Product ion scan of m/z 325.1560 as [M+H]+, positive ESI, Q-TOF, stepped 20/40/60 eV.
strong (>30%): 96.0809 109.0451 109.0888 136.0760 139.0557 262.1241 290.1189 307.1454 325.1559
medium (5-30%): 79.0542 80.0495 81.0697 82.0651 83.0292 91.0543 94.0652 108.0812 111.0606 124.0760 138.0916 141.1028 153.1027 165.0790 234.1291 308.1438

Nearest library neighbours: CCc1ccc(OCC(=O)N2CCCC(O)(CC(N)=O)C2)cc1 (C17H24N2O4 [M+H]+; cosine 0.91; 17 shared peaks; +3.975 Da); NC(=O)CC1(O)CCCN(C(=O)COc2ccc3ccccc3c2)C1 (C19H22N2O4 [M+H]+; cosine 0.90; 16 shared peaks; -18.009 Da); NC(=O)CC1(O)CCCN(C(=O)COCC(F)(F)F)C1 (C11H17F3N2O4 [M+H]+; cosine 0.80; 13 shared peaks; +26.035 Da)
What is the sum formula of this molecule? C16H21FN2O4
Note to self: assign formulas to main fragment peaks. 307.1454 C16H20FN2O3+; 290.1189 C16H17FNO3+; 262.1241 C15H17FNO2+; 139.0557 C8H8FO+; 136.0760 C8H10NO+; 109.0888 C7H11N+; 109.0451 C7H6F+; 96.0809 C6H10N+
Can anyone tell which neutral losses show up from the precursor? H2O (water) to 307.1454
Diagnostic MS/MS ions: 109.0451 = fluorobenzyl
What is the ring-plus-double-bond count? 7
Groups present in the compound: amide; alcohol; benzene ring; piperidine; aryl fluoride
SMILES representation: C(Oc1cc(C)ccc1F)C(=O)N1CCCC(O)(CC(N)=O)C1
Q: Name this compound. 2-{1-[2-(2-fluoro-5-methylphenoxy)acetyl]-3-hydroxypiperidin-3-yl}acetamide
